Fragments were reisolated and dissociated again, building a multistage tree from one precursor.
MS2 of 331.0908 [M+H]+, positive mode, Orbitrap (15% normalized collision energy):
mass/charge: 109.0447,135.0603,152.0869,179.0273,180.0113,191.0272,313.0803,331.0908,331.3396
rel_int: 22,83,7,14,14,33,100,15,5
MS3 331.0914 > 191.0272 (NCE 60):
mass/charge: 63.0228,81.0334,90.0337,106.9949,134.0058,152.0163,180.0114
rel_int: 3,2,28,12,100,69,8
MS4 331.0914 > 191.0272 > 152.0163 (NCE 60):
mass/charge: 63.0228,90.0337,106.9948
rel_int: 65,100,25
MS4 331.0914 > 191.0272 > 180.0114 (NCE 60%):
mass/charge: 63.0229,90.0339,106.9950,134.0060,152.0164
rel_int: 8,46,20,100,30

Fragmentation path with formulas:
C17H16FN2O2S+ -(C8H9FO)-> C9H7N2OS+ -(C2HN)-> C7H6NOS+
- Formula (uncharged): C17H15FN2O2S
- Structural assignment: O=C(NCC(CO)c1ccc(F)cc1)c1nsc2ccccc12
